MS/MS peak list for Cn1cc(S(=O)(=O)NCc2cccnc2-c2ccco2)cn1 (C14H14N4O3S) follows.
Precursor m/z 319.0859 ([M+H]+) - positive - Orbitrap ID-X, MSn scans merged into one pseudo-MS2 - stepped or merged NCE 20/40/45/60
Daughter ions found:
# big peaks (over 30%)
130.0650 / 158.0600 / 319.0857
# mid-size peaks (5 to 30%)
51.0229 / 77.0385 / 95.0490 / 103.0541 / 105.0446 / 118.0650 / 145.0759 / 156.0682 / 157.0760
# small peaks (up to 5%)
53.0386 / 91.0541 / 117.0572
